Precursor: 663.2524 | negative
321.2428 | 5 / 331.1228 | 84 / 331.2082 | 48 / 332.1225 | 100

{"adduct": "[2M-H]-", "formula": "C16H17FN4O3", "instrument": "Bruker timsTOF Pro 2", "collision_energy": "20 eV", "ccs": "275.3"}
